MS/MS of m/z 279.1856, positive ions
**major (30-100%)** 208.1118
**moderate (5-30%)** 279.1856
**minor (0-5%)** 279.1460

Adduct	[M+H]+
Formula	C19H22N2
Groups	tertiary amine, benzene ring, pyridine, pyrrolidine
Smiles	Cc1ccc(C(=CCN2CCCC2)c2ccccn2)cc1
Name	triprolidine
Instrument	Orbitrap ID-X
Collision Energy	NCE 15
